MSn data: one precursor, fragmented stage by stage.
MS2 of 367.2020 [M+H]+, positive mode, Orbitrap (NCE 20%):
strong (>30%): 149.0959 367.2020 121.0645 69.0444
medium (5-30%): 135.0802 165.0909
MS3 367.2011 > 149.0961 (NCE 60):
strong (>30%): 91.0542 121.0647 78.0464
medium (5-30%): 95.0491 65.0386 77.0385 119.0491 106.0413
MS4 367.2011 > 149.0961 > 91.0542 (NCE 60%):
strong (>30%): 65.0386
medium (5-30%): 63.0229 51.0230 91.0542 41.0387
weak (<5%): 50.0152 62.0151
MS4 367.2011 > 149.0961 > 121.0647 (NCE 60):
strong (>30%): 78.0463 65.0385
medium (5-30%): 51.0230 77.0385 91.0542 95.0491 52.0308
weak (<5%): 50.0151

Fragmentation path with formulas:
C22H27N2O3+ -(C12H14N2O2)-> C10H13O+ -(C3H6O)-> C7H7+
C22H27N2O3+ -(C12H14N2O2)-> C10H13O+ -(C2H4)-> C8H9O+
- Based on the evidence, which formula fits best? C22H26N2O3
- Is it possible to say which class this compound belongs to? Benzenoids > Benzene and substituted derivatives > Benzylethers
- What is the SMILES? COc1ccc(CCCOC(Cn2ccnc2)c2ccc(OC)cc2)cc1
